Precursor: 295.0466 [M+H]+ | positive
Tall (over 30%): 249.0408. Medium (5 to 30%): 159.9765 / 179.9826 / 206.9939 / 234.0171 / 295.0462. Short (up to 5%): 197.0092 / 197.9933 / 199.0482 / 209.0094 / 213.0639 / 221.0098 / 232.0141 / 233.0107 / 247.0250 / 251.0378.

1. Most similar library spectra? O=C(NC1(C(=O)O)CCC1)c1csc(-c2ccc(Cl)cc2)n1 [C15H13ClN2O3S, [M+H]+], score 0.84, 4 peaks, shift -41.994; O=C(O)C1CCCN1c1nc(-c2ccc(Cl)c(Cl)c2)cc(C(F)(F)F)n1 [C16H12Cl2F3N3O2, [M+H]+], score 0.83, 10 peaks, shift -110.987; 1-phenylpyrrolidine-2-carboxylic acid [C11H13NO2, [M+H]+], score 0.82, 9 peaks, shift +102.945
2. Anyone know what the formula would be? C11H10ClF3N2O2
3. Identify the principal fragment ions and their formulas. 249.0408 C10H9ClF3N2+; 234.0171 C9H6ClF3N2+; 206.9939 C7H3ClF3N2+; 179.9826 C6H2ClF3N+; 159.9765 C6HClF2N+
4. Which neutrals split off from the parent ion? CH2O2 (formic acid (or H2O + CO)) to 249.0408
5. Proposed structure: O=C(O)C1CCCN1c1ncc(C(F)(F)F)cc1Cl
6. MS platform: Bruker timsTOF Pro 2
7. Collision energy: 20/40/60 eV combined
